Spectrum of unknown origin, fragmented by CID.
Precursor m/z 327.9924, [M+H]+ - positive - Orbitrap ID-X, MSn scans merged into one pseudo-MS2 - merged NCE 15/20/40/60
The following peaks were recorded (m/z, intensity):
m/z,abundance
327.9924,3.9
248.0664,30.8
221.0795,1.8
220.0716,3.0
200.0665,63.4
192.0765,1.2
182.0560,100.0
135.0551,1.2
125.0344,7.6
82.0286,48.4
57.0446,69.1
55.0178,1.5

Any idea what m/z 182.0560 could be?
C7H8N3O3+
Losses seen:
BrH (hydrogen bromide) to 248.0664
Elemental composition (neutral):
C11H10BrN3O4
From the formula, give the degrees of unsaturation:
8
Functional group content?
amide, furan, pyrimidine, aryl bromide
Putative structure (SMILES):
Cn1c(NC(=O)c2ccc(Br)o2)cc(=O)n(C)c1=O
